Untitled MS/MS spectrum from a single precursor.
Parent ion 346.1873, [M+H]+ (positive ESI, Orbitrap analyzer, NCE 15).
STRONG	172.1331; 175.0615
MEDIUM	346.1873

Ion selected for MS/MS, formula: C17H24N5O3+. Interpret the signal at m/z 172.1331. C9H18NO2+. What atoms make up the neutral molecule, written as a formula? C17H23N5O3. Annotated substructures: urea; morpholine; pyrazole; pyrimidine. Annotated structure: Cc1cc2nccc(NC(=O)N3CC(C)OC4(CCOCC4)C3)n2n1.
